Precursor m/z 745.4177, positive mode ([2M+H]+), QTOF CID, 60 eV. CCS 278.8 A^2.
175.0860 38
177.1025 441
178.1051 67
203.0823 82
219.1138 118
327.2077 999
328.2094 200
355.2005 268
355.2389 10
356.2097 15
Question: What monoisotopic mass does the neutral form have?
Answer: 372.2049
Question: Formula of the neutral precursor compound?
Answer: C21H28N2O4
Question: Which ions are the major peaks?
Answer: 355.2005 C21H27N2O3+, 327.2077 C20H27N2O2+, 219.1138 C12H15N2O2+, 203.0823 C11H11N2O2+, 177.1025 C10H13N2O+
Question: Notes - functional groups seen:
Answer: carboxylic acid, amide, lactam, benzene ring
Question: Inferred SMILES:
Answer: OC(=O)CC(C)(C(=O)Nc1ccc(N2CCCC2=O)cc1)C1CCCCC1
